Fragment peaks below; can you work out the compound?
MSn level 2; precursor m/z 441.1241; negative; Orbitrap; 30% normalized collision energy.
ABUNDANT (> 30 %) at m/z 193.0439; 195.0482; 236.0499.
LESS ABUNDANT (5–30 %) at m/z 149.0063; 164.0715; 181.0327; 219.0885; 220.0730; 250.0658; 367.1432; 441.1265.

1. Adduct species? [M-H]-
2. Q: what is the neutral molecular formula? C21H22N4O5S
3. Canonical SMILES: CCOC(=O)c1ccc(NC(=O)CSc2c(C)cnc3c2c(=O)n(C)c(=O)n3C)cc1
